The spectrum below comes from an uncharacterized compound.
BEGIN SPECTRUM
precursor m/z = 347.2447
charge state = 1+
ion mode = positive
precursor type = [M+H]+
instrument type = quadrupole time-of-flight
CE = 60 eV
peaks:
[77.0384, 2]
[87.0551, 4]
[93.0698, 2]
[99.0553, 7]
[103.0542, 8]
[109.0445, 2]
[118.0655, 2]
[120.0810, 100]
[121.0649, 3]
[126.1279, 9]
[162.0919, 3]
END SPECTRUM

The [M+H]+ assignment implies a neutral mass of 347.2447 - 1.0073 = 346.2374 Da.
For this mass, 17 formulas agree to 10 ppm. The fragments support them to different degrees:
C19H30N4O2 +1.6 ppm, 99%
C12H27FN10O +6.0 ppm, 91%
C15H26N10 +9.3 ppm, 87%
Fragment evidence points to C19H30N4O2; deviation +1.6 ppm, 7 rings plus double bonds.
Diagnostic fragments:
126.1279 C8H16N+, loss of C11H15N3O2
120.0810 C8H10N+, loss of C11H21N3O2
103.0542 C8H7+, loss of C11H24N4O2
99.0553 C4H7N2O+, loss of C15H24N2O
87.0551 C3H7N2O+, loss of C16H24N2O
Output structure CC(=O)Nc1ccc(CCNC(=O)NCCN2CCCCC2C)cc1, formula C19H30N4O2.
